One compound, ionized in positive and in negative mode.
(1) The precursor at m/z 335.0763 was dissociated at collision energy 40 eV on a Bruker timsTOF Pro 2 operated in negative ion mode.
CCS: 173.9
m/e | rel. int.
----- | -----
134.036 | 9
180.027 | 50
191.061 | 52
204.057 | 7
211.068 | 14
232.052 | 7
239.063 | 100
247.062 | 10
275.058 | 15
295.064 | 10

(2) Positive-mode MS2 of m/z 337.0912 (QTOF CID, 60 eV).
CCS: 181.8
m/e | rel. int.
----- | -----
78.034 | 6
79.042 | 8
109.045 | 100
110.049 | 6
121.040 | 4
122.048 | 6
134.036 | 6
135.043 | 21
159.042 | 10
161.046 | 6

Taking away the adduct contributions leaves 336.0836 from 335.0763 as [M-H]-; 336.0839 from 337.0912 as [M+H]+.
{"formula": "C15H11F3N4O2", "fragments": "from the [M+H]+ precursor, 161.046 C7H5N4O+, 159.042 C8H6F3+", "smiles": "c1cccc(C(NC(=O)c2ccc3n[nH]c(=O)n3c2)C(F)(F)F)c1", "name": "3-oxo-N-(2,2,2-trifluoro-1-phenylethyl)-2H,3H-[1,2,4]triazolo[4,3-a]pyridine-6-carboxamide"}
